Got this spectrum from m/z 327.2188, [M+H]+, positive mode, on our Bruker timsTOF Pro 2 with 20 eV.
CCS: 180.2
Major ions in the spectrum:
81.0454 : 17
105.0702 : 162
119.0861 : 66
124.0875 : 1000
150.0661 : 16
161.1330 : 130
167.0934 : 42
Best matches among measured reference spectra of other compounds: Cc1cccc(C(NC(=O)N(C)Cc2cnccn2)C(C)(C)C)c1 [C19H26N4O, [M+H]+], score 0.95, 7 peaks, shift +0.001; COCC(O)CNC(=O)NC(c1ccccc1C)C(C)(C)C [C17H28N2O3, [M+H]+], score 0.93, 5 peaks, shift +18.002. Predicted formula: C19H26N4O. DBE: 9. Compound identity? 1-[2,2-dimethyl-1-(2-methylphenyl)propyl]-3-methyl-3-[(pyrazin-2-yl)methyl]urea. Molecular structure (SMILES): Cc1ccccc1C(NC(=O)N(C)Cc1cnccn1)C(C)(C)C.
